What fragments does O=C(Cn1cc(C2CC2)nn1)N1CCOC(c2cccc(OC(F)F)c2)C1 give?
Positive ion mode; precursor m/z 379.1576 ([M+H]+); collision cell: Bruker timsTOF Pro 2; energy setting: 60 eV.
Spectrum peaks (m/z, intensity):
Tall, 30-100% | 212.089 [C11H12F2NO+] 157.047 [C8H7F2O+] 130.066 121.066 117.065 115.055 109.046 103.055
Ion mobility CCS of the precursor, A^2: 184.7
